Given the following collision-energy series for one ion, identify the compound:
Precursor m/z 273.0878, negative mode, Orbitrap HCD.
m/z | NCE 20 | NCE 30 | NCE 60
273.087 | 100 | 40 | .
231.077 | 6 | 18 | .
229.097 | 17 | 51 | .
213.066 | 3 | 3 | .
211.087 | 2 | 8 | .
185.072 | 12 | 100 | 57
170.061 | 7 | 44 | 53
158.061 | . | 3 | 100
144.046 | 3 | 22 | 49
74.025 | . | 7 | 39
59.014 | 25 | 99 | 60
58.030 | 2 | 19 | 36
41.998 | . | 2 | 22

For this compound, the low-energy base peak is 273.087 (C14H13N2O4-) and the high-energy base peak is 158.061 (C10H8NO-).
What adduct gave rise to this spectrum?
[M-H]-
State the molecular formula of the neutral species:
C14H14N2O4
Which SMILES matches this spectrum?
CC(=O)NC(Cc1c[nH]c2ccccc(=O)c12)C(=O)O
